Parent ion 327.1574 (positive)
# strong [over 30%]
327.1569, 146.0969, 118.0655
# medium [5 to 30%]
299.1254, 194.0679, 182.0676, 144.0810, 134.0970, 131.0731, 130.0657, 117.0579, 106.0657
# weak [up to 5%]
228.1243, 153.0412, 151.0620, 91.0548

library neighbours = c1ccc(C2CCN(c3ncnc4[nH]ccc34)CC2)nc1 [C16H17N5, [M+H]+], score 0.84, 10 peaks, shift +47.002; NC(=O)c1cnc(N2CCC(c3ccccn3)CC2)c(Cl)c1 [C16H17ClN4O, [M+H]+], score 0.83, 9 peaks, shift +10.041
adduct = [M+H]+
candidate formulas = C13H27FN2O2S2 (+1.0 ppm), C15H31ClOS2 (-1.1 ppm), C13H27O7P (+2.1 ppm), C8H20ClFN10O (+2.2 ppm), C16H18N6O2 (+3.1 ppm); 47 CHNOPSFCl formulas within 10 ppm
formula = C16H18N6O2
smiles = Cn1c(=O)[nH]c(=O)c2nc(NCC3(c4ccccn4)CCC3)[nH]c21
name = 3-methyl-8-({[1-(pyridin-2-yl)cyclobutyl]methyl}amino)-2,3,6,9-tetrahydro-1H-purine-2,6-dione
instrument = Bruker timsTOF Pro 2
collision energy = 20/40/60 eV combined
ccs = 175.0
